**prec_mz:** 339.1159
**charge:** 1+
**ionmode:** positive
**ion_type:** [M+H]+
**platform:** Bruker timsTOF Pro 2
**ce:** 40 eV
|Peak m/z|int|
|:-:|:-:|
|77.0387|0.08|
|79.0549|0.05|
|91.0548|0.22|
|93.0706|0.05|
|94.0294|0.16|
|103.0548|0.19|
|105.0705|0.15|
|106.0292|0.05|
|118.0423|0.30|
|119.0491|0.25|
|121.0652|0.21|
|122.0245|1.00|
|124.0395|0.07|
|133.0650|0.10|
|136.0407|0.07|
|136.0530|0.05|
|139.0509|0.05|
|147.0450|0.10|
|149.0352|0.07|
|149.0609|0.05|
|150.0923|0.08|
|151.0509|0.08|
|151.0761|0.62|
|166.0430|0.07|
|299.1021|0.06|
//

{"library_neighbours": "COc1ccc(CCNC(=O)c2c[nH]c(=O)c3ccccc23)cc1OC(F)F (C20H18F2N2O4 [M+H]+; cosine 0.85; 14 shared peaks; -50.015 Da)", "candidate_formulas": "C10H22Cl2F2N4O2 (-0.5 ppm), C16H16F2N2O4 (+2.4 ppm), C12H21ClFN4O2P (+3.4 ppm), C12H20F5O3P (+4.7 ppm), C24H15FO (-6.1 ppm); 82 CHNOPSFCl formulas within 10 ppm", "formula": "C16H16F2N2O4", "diagnostic_ions": "91.0548 = benzyl/tropylium; 77.0387 = phenyl", "groups": "amide; methoxy; benzene ring; pyridine", "smiles": "c1(OC)cc(CCNC(=O)c2ccc(=O)[nH]c2)ccc1OC(F)F"}
